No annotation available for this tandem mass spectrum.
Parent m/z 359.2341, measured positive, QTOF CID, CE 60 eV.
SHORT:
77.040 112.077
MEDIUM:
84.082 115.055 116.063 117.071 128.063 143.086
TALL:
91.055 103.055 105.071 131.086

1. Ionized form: [M+H]+
2. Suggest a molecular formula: C21H30N2O3
3. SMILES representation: CCCNC(=O)C1CCCN(C(=O)C2(c3ccccc3)CCOCC2)C1
